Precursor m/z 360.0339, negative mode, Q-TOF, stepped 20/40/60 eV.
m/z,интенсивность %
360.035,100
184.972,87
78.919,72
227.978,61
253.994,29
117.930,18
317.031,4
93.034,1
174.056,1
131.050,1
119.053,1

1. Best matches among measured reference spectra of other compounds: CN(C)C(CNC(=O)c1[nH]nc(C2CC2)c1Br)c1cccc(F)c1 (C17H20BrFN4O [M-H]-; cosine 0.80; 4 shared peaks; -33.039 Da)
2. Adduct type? [M-H]-
3. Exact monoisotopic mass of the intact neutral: 361.0426
4. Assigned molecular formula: C16H16BrN3O2
5. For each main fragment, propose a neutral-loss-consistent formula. 317.031 C15H14BrN2O-; 253.994 C9H9BrN3O-; 227.978 C7H7BrN3O-; 184.972 C6H6BrN2-; 78.919 Br-
6. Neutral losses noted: CHNO (isocyanic acid) to 317.031
7. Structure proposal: O=C(NCC1Cc2ccccc2O1)c1[nH]nc(C2CC2)c1Br
